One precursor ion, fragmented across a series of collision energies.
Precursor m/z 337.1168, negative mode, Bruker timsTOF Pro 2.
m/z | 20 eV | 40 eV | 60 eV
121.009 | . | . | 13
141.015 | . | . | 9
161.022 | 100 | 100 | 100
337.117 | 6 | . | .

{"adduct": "[M-H]-", "fragments": "161.022 C7H4F3O-; 121.009 C7H2FO-", "formula": "C17H17F3N2O2", "smiles": "CC(Oc1ccccc1C(F)(F)F)C(=O)NC(C)c1ccncc1"}
